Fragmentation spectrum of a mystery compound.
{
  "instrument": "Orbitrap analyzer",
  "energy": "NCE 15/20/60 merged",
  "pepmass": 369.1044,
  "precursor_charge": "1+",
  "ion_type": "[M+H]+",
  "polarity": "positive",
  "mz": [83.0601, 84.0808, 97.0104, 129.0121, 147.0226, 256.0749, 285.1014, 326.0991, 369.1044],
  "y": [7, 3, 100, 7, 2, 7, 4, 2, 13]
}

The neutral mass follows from [M+H]+ as 369.1044 - 1.0073 = 368.0971 Da.
71 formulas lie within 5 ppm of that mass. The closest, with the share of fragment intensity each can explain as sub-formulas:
C13H22FN2O5PS 0.0 ppm, 98%
C15H20N4O3S2 -1.5 ppm, 98%
C13H14F2N8OS -2.2 ppm, 100%
Tied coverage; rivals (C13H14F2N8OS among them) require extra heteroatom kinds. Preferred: C15H20N4O3S2, -1.5 ppm, RDBE 8.
Main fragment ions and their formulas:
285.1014 C11H17N4O3S+, loss of C4H4S
256.0749 C10H14N3O3S+, loss of C5H7NS
129.0121 C4H5N2OS+, loss of C11H16N2O2S
97.0104 C5H5S+, loss of C10H16N4O3S
83.0601 C4H7N2+, loss of C11H14N2O3S2
These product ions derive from c1csc(CNC(=O)N2CCC(S(=O)(=O)c3nccn3C)CC2)c1, molecular formula C15H20N4O3S2.
